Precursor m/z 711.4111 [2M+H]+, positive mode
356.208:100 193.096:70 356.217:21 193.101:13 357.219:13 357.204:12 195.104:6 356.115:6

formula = C19H25N5O2
smiles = C1CN(C(=O)c2nn(C)c3c2CC(C)OC3C)CCN1c1cccnc1
name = rac-1-(pyridin-3-yl)-4-[(5R,7S)-1,5,7-trimethyl-1H,4H,5H,7H-pyrano[3,4-c]pyrazole-3-carbonyl]piperazine
instrument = Bruker timsTOF Pro 2
collision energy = 60 eV
ccs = 274.3
